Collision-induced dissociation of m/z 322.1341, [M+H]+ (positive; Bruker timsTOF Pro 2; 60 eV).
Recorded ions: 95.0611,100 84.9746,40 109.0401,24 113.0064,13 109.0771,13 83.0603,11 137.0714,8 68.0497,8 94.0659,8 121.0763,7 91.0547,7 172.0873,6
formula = C14H19N5O2S
fragments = 172.0873 C10H10N3+; 137.0714 C7H9N2O+; 121.0763 C7H9N2+; 109.0771 C6H9N2+; 109.0401 C5H5N2O+; 95.0611 C5H7N2+; 83.0603 C4H7N2+; 68.0497 C4H6N+
rdbe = 8
groups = amide, pyrazole
smiles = CCc1nnsc1C(=O)NC1CCCOC1c1cnn(C)c1
